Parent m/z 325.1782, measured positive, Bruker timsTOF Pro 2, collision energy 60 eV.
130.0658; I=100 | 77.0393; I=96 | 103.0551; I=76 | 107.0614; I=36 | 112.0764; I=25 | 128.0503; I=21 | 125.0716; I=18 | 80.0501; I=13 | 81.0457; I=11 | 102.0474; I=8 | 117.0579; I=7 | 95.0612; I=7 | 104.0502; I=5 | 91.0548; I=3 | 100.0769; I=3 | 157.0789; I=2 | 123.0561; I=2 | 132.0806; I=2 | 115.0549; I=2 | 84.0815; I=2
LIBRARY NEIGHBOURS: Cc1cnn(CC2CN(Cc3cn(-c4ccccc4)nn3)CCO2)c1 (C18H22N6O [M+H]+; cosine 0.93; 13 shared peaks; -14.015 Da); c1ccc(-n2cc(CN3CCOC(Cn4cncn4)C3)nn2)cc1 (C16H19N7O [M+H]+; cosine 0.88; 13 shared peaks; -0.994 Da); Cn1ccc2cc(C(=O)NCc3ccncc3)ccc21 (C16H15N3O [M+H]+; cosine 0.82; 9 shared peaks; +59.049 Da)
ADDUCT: [M+H]+
FORMULA: C17H20N6O
DIAGNOSTIC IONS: 100.0769 = methylene-morpholinium, 77.0393 = phenyl
SMILES: c1ccc(-n2cc(CN3CCOC(Cn4cccn4)C3)nn2)cc1
